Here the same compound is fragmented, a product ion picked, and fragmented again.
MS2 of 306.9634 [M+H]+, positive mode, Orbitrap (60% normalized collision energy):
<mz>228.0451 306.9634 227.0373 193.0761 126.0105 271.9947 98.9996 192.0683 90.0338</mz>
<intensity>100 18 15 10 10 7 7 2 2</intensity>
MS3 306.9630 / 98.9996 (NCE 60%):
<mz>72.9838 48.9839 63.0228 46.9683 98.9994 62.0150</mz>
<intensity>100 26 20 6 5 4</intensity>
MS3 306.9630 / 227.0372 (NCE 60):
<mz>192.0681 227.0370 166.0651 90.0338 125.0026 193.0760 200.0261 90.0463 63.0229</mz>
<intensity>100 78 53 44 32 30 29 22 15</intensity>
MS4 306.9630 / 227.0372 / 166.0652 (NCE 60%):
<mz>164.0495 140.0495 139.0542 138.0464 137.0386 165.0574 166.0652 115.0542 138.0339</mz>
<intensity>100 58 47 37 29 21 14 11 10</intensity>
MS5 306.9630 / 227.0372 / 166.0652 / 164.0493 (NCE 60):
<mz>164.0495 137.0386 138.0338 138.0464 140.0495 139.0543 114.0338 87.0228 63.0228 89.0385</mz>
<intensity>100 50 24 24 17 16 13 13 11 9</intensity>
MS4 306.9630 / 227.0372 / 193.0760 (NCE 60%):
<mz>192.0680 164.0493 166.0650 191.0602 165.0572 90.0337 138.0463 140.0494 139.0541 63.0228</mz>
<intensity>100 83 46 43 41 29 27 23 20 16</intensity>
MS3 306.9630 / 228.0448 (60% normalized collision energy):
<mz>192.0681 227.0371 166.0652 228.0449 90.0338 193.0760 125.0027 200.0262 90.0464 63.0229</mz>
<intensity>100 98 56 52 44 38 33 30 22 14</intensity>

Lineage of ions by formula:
C13H9BrClN2+, minus BrH gives C13H8ClN2+, minus CClN gives C12H8N+, minus H2 gives C12H6N+
C13H9BrClN2+, minus Br gives C13H9ClN2+
Formula	C13H8BrClN2
Smiles	Clc1ccc2nc(-c3cccc(Br)c3)[nH]c2c1
